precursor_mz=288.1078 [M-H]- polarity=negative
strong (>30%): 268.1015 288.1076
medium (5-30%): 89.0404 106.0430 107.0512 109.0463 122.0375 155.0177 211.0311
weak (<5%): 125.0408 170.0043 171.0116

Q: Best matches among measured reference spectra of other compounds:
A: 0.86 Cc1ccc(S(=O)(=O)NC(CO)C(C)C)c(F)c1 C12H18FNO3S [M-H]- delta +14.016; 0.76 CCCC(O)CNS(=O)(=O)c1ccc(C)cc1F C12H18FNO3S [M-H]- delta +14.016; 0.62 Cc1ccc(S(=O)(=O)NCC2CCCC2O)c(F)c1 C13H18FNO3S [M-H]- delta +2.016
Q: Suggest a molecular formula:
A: C13H20FNO3S
Q: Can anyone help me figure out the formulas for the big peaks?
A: 268.1015 C13H18NO3S-; 155.0177 C7H7O2S-; 109.0463 C7H6F-
Q: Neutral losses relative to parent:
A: FH (hydrogen fluoride) to 268.1015
Q: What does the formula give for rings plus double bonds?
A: 4
Q: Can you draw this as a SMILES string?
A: Cc1cccc(S(=O)(=O)NC(CO)C(C)(C)C)c1F
Q: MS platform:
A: Bruker timsTOF Pro 2
Q: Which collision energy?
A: stepped 20/40/60 eV
Q: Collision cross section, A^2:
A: 160.8
